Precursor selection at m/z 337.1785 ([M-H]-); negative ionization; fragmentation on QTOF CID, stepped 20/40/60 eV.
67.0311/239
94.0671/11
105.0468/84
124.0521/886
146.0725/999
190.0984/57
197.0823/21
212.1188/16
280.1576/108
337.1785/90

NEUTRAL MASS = 338.1855
CANDIDATE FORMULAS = C18H22N6O (+0.8 ppm), C18H30N2S2 (+2.2 ppm), C23H24F2 (+3.5 ppm), C12H24F2N6O3 (-6.0 ppm); 36 CHNOPSFCl formulas within 10 ppm
FORMULA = C18H22N6O
PRECURSOR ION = C18H21N6O-
FRAGMENTS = 146.0725 C8H8N3-; 124.0521 C5H6N3O-; 67.0311 C3H3N2-
RDBE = 11
GROUPS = amide, nitrile, pyridine, piperidine, pyrazole
SMILES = CNC(=O)c1ccn(C2CCCN(c3cc(C)nc(C)c3C#N)C2)n1
